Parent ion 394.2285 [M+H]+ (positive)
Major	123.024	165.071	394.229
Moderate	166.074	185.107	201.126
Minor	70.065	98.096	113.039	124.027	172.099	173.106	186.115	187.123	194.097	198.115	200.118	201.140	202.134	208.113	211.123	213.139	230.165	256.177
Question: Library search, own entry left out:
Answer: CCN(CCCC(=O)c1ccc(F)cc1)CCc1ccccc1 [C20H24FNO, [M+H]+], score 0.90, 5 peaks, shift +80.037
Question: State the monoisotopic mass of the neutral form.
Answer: 393.2216
Question: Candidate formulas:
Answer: C24H28FN3O (-1.1 ppm), C18H33ClF5N (-2.4 ppm), C26H32ClN (-2.8 ppm); 23 CHNOPSFCl formulas within 5 ppm
Question: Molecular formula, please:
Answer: C24H28FN3O
Question: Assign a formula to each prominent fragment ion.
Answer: 201.126 C12H15N3+; 187.123 C12H15N2+; 185.107 C12H13N2+; 165.071 C10H10FO+; 123.024 C7H4FO+
Question: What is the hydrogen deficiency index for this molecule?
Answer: 12
Question: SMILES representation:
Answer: CN1CCN2c3c(cccc31)C1CN(CCCC(=O)c3ccc(F)cc3)CCC12
Question: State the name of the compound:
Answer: lumateperone
Question: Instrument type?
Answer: Orbitrap ID-X
Question: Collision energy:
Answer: merged NCE 20/45/60
